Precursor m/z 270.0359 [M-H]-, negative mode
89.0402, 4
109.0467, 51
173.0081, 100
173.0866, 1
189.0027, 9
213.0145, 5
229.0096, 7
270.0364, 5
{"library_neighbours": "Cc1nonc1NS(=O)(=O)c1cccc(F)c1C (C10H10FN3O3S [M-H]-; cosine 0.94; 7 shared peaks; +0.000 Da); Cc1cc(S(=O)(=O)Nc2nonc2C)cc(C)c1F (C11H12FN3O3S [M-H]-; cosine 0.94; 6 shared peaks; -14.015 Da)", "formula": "C10H10FN3O3S", "fragments": "173.0081 C7H6FO2S-; 109.0467 C7H6F-; 89.0402 C7H5-", "name": "4-fluoro-2-methyl-N-(4-methyl-1,2,5-oxadiazol-3-yl)benzene-1-sulfonamide", "smiles": "Cc1cc(F)ccc1S(=O)(=O)Nc1nonc1C", "instrument": "Bruker timsTOF Pro 2", "collision_energy": "20/40/60 eV combined", "ccs": "152.0"}
